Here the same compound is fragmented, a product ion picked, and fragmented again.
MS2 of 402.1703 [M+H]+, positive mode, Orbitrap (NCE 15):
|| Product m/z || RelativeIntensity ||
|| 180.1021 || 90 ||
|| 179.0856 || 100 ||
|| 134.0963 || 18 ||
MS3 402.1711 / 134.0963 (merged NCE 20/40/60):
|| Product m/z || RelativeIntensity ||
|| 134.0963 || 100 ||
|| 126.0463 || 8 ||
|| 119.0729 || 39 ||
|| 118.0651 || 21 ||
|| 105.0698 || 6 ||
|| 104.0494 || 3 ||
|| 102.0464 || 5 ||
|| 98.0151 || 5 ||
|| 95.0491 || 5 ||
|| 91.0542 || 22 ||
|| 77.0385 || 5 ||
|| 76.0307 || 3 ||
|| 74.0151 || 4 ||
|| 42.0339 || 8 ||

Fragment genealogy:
C25H24NO4+, minus C16H12O4 gives C9H12N+
1. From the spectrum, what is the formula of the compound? C25H23NO4
2. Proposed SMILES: CN(C(=O)OCC1c2ccccc2-c2ccccc21)C(Cc1ccccc1)C(=O)O
